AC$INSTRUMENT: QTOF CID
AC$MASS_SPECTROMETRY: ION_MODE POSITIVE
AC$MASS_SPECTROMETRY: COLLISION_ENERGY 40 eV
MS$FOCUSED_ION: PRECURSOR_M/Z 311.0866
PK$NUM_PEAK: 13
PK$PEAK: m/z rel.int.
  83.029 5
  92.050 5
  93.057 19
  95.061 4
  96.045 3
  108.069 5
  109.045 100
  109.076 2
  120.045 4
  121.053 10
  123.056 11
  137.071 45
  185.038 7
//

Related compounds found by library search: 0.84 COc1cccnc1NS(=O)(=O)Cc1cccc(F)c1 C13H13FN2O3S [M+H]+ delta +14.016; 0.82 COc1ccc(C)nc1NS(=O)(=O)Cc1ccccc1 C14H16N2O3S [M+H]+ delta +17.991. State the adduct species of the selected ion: [M+H]+. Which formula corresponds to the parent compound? C14H15FN2O3S. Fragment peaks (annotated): 137.071 C7H9N2O+, 121.053 C7H7NO+, 120.045 C7H6NO+, 109.045 C7H6F+, 108.069 C6H8N2+, 95.061 C5H7N2+, 93.057 C6H7N+, 92.050 C6H6N+. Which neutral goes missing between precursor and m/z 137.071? C7H7FO2S. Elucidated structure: COc1ccc(C)nc1NS(=O)(=O)Cc1cccc(F)c1.
